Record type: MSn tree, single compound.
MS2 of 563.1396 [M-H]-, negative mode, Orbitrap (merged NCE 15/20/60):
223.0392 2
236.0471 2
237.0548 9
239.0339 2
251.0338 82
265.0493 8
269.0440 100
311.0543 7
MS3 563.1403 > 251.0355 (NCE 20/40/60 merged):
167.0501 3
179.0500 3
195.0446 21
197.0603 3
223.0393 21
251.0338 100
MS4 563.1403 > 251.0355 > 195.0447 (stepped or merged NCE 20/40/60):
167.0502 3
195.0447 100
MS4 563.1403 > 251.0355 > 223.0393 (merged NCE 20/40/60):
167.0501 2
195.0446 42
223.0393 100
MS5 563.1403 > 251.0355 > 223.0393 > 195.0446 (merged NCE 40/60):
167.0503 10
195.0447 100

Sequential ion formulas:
C26H27O14- -(C11H20O10)-> C15H7O4- -(C2O2)-> C13H7O2-
C26H27O14- -(C11H20O10)-> C15H7O4- -(CO)-> C14H7O3- -(CO)-> C13H7O2-
{"formula": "C26H28O14", "smiles": "O=C1c2ccccc2C(=O)c2c1cc(OC1OC(COC3OCC(O)C(O)C3O)C(O)C(O)C1O)c(CO)c2O", "name": "Lucidin-3-O-primveroside"}
